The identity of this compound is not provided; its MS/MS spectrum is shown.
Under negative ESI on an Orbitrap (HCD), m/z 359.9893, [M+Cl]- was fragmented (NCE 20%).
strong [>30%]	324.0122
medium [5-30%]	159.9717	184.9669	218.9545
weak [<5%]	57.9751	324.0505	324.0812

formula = C14H13Cl2N3S
groups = aniline nitrogen; benzene ring; pyridine; aryl chloride
smiles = S=C(NCCc1ccccn1)Nc1ccc(Cl)c(Cl)c1
name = N-(3,4-dichlorophenyl)-N'-[2-(2-pyridinyl)ethyl]thiourea
